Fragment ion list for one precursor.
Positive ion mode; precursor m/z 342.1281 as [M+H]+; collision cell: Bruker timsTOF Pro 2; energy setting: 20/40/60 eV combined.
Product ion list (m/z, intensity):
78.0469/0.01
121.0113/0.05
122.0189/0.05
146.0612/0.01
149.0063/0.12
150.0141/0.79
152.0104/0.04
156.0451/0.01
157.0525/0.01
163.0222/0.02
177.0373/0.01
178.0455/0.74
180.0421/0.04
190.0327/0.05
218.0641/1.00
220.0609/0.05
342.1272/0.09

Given [M+H]+, one obtains M = 342.1281 - 1.0073 = 341.1208 Da.
Elemental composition C18H19N3O2S (+3.0 ppm, RDBE 11), picked from 65 formulas within 10 ppm.
The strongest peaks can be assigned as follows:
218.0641 C12H12NOS+, loss of C6H8N2O
190.0327 C10H8NOS+, loss of C8H12N2O
Candidate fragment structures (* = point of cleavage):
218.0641 *Cc1nc(-c2ccc(OCC)cc2)cs1
Formula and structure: C18H19N3O2S; CCOc1ccc(-c2csc(Cn3c(C)cc(C)nc3=O)n2)cc1
